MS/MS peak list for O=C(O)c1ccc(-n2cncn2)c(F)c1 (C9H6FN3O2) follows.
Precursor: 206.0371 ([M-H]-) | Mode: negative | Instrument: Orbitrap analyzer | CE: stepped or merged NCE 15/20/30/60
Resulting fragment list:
64.0189 5
65.0141 29
68.0251 6 C2H2N3-
88.0189 4
114.0346 3
115.0298 100
135.0360 75
142.0408 37 C8H4N3-
162.0468 48 C8H5FN3-
206.0364 14 C9H5FN3O2-
